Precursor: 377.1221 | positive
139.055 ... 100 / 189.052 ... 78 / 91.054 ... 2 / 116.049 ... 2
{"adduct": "[M+H]+", "candidate_formulas": "C18H15F3N4O2 (+0.3 ppm), C13H27ClFN2O3PS (-1.2 ppm), C21H22F2S2 (+4.6 ppm); 66 CHNOPSFCl formulas within 5 ppm", "formula": "C18H15F3N4O2", "diagnostic_ions": "91.054 = benzyl/tropylium", "smiles": "COc1ccc(C(NC(=O)c2cn(-c3ccccc3)nn2)C(F)(F)F)cc1", "instrument": "Orbitrap ID-X", "collision_energy": "NCE 60%"}
